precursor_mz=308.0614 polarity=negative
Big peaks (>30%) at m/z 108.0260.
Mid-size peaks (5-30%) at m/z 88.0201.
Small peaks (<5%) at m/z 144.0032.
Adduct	[M-H]-
Formula	C14H13ClFN3O2
Fragments	108.0260 C6H3FN-
Smiles	c1(NC(=O)NCc2ccc(OC)nc2)ccc(F)cc1Cl
Name	1-(2-chloro-4-fluorophenyl)-3-[(6-methoxypyridin-3-yl)methyl]urea
Instrument	Bruker timsTOF Pro 2
Collision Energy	60 eV
Ccs	172.2
